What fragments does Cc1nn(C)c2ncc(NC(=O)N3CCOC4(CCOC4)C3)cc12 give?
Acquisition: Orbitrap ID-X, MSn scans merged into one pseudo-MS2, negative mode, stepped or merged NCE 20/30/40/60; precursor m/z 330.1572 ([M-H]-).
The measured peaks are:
mz = [330.1567, 284.1398, 161.0830, 146.0598, 142.0867, 137.0716, 109.0407, 108.0329, 105.0333, 85.0290, 57.0342, 44.9977]
relInt = [27, 31, 10, 10, 4, 52, 5, 100, 6, 24, 4, 11]
ann = ["C16H20N5O3-", "", "C8H9N4-", "C7H6N4-", "C7H12NO2-", "C7H9N2O-", "C5H5N2O-", "C5H4N2O-", "", "C4H5O2-", "C3H5O-", ""]
